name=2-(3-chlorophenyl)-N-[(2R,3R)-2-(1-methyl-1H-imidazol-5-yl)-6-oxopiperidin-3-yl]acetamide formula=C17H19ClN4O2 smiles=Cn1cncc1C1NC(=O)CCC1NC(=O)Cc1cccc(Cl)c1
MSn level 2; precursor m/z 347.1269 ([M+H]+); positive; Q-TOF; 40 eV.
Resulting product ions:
+++ > 30 %: 83.0616 [C4H7N2+],125.0162 [C7H6Cl+],178.0981 [C9H12N3O+]
++ 5–30 %: 95.0614 [C5H7N2+],96.0455 [C5H6NO+],113.0720 [C5H9N2O+],136.0880,137.0741,150.1035,195.1248 [C9H15N4O+],347.1278 [C17H20ClN4O2+]
+ ≤ 5 %: 85.0775 [C4H9N2+],109.0771 [C6H9N2+],124.0877 [C6H10N3+],133.0767 [C8H9N2+],160.0873 [C9H10N3+],161.0715 [C9H9N2O+],177.1147
